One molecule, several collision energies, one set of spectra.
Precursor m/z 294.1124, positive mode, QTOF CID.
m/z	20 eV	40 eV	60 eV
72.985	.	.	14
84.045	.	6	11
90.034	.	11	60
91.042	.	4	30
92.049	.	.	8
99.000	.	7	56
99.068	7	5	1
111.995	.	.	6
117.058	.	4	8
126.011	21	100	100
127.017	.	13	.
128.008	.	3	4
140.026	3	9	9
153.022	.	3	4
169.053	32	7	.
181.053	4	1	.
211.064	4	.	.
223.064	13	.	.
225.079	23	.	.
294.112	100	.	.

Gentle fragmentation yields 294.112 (C13H17ClN5O+) as the main ion, while stronger fragmentation makes 126.011 (C6H5ClN+) the main ion.
Ion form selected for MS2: [M+H]+. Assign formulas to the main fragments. 225.079 C11H14ClN2O+, 223.064 C11H12ClN2O+, 169.053 C8H10ClN2+, 126.011 C6H5ClN+, 91.042 C6H5N+, 90.034 C6H4N+, 84.045 C4H6NO+. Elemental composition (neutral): C13H16ClN5O. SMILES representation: Clc1ccc(CN2CCOC(Cn3ccnn3)C2)nc1.
